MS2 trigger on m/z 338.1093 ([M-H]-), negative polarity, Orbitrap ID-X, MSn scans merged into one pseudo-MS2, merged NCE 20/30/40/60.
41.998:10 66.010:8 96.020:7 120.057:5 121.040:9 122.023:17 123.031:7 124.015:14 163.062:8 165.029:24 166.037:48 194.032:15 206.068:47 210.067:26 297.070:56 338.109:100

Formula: C13H17N5O6
Fragments: 297.070 C10H11N5O6-, 206.068 C8H8N5O2-, 166.037 C5H4N5O2-
Diagnostic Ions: 41.998 = cyanate
Groups: alcohol; imidazole; pyrimidine
Smiles: C1(O)C(O)C(CO)OC1n1c(=O)n(CC=C)c2c(=O)nc(N)[nH]c21
